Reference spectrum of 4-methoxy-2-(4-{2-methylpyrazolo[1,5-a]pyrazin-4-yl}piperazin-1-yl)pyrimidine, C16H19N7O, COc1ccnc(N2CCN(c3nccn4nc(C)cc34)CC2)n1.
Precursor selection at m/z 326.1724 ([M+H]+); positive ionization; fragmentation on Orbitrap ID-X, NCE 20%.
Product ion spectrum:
strong (above 30% of base peak): m/z 326.1720, 175.0978
medium (5-30%): m/z 152.0816, 201.1133
weak (below 5%): m/z 178.0975
